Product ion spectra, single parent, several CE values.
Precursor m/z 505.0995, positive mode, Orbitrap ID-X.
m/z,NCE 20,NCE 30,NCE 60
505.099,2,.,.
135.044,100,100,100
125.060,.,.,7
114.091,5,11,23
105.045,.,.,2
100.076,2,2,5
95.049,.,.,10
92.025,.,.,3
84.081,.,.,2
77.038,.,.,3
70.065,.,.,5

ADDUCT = [M+H]+
FORMULA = C23H25IN2O3
CLASS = Indoles and derivatives / Benzoylindoles
SMILES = COc1ccc(C(=O)c2c(C)n(CCN3CCOCC3)c3cc(I)ccc23)cc1
